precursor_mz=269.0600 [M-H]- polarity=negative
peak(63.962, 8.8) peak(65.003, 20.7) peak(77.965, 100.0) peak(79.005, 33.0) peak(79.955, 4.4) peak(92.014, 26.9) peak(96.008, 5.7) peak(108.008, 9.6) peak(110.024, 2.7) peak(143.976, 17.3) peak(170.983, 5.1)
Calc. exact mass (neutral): 270.0674. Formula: C11H14N2O4S. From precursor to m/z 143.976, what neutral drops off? C7H11NO. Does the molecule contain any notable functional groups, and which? alcohol; nitrile; sulfonamide; furan. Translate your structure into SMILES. N#Cc1ccc(S(=O)(=O)NCC2(O)CCCC2)o1. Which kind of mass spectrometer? Bruker timsTOF Pro 2. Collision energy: 60 eV. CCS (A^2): 168.9.
